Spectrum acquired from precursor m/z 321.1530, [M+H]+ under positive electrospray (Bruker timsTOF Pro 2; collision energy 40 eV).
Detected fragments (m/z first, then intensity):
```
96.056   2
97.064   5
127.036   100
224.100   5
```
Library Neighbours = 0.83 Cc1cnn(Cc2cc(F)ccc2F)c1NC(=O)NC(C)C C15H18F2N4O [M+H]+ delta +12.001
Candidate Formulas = C16H18F2N4O (+2.7 ppm), C19H17FN4 (+6.2 ppm), C10H23ClF2N4O3 (+9.5 ppm); 34 CHNOPSFCl formulas within 10 ppm
Formula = C16H18F2N4O
Smiles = Cc1cnn(Cc2cc(F)ccc2F)c1NC(=O)NCC1CC1
